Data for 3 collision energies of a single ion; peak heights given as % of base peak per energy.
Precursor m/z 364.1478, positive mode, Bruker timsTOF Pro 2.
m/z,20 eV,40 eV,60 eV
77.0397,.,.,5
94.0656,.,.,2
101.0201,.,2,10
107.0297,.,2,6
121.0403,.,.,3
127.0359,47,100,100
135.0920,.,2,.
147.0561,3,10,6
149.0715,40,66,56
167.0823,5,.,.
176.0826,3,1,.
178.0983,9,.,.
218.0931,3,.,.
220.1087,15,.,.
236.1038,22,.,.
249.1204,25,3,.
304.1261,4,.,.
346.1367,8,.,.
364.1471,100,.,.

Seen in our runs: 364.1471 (C18H20F2N3O3+) tops the low-energy scan, 127.0359 (C7H5F2+) tops the high-energy scan.
Give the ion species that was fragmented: [M+H]+
Determine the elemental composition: C18H19F2N3O3
Connectivity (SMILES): O=C(O)CCN(Cc1ccc(F)c(F)c1)C(=O)c1n[nH]c2c1CCCC2
